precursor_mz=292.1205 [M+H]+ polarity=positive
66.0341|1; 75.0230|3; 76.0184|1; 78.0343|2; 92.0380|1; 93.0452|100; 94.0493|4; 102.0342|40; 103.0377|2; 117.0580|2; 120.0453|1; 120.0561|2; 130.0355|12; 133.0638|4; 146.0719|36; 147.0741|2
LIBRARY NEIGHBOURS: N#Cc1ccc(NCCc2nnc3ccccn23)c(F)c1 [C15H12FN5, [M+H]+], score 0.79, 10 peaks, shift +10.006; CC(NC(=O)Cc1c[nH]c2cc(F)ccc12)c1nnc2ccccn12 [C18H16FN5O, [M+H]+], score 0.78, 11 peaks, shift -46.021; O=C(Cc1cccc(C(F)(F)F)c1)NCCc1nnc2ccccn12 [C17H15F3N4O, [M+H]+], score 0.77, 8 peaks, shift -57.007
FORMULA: C16H13N5O
FRAGMENTS: 146.0719 C8H8N3+, 133.0638 C9H9O+, 102.0342 C7H4N+
GROUPS: amide; nitrile; benzene ring; pyridine
SMILES: N#Cc1cccc(C(=O)NCCc2nnc3ccccn23)c1
INSTRUMENT: Bruker timsTOF Pro 2
COLLISION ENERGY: 60 eV
